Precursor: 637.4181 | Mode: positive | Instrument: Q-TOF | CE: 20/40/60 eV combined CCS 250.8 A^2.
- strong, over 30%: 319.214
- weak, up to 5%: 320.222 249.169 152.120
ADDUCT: [2M+H]+
FORMULA: C17H26N4O2
FRAGMENTS: 319.214 C17H27N4O2+
GROUPS: amide, piperidine, pyrrolidine, imidazole
NAME: 1-{2-[3-(1H-imidazol-2-yl)piperidine-1-carbonyl]pyrrolidin-1-yl}butan-1-one
SMILES: c1cnc(C2CCCN(C(=O)C3CCCN3C(=O)CCC)C2)[nH]1
